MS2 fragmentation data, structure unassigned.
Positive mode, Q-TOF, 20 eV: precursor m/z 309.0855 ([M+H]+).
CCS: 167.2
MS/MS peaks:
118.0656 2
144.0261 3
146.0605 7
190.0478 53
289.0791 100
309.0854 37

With [M+H]+ as the ion type, we get M = 309.0855 - 1.0073 = 308.0782.
Taking C15H11F3N2O2 from the 65 candidates at 10 ppm (+3.1 ppm error, RDBE 10).
Formulas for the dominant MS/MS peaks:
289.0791 C15H11F2N2O2+, loss of hydrogen fluoride (FH)
190.0478 C8H7F3NO+, loss of C7H5NO
146.0605 C9H8NO+, loss of C6H4F3NO
144.0261 C6H4F2NO+, loss of C9H8FNO
For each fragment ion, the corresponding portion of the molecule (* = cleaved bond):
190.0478 *CCn1cccc(C(F)(F)F)c1=O
146.0605 *CCOc1cccc(C#N)c1
Best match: 3-{2-[2-oxo-3-(trifluoromethyl)-1,2-dihydropyridin-1-yl]ethoxy}benzonitrile (C15H11F3N2O2), SMILES N#Cc1cccc(OCCn2cccc(C(F)(F)F)c2=O)c1
